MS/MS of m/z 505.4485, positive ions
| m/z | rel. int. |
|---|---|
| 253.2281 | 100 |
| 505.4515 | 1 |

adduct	[2M+H]+
formula	C15H28N2O
rdbe	3
instrument	Bruker timsTOF Pro 2
collision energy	20/40/60 eV combined
ccs	248.7
